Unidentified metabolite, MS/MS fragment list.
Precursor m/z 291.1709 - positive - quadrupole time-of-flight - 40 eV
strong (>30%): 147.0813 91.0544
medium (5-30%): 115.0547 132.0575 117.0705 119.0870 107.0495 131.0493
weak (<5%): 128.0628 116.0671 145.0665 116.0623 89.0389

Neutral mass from [M+H]+: 291.1709 - 1.0073 = 290.1636 Da.
formula_candidates=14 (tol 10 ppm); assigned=C16H22N2O3; error=+2.0 ppm; rdbe=7
Peak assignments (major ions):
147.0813 C10H11O+, loss of C6H12N2O2
132.0575 C9H8O+, loss of C7H15N2O2
131.0493 C9H7O+, loss of C7H16N2O2
128.0628 C10H8+, loss of C6H15N2O3
119.0870 C9H11+, loss of C7H12N2O3
117.0705 C9H9+, loss of C7H14N2O3
115.0547 C9H7+, loss of C7H16N2O3
107.0495 C7H7O+, loss of C9H16N2O2
91.0544 C7H7+, loss of C9H16N2O3; benzyl/tropylium
Candidate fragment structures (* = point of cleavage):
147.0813 *CC=Cc1ccccc1OC
132.0575 *C=Cc1ccccc1OC
131.0493 *C=Cc1ccccc1OC
119.0870 *CC=Cc1ccccc1*
Record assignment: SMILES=COc1ccccc1C=CCN1CCOC(C)C1C(N)=O; formula=C16H22N2O3
